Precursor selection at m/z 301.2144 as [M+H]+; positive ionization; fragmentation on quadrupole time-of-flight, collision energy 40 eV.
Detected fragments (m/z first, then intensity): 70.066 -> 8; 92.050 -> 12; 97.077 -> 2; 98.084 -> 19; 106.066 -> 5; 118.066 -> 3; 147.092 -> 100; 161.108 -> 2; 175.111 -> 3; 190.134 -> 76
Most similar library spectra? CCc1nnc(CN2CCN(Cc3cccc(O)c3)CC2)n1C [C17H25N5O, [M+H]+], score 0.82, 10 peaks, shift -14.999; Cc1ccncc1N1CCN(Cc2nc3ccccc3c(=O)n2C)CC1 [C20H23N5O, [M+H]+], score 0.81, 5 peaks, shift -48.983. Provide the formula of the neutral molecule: C16H24N6. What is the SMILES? C1CN(Cc2ccncc2)CCN1Cc1nnc(C)n1CC.
